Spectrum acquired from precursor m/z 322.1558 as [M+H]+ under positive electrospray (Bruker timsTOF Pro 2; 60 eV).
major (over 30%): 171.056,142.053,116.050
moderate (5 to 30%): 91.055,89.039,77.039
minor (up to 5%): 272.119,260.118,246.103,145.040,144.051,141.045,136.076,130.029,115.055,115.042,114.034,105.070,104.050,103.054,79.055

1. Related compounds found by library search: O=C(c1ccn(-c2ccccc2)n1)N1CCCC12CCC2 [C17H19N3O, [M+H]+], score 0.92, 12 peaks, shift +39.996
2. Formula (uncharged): C19H19N3O2
3. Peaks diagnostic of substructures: 77.039 = phenyl
4. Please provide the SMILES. COc1cc(C)c(NC(=O)c2ccn(-c3ccccc3)n2)cc1C
5. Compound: N-(4-methoxy-2,5-dimethylphenyl)-1-phenyl-1H-pyrazole-3-carboxamide
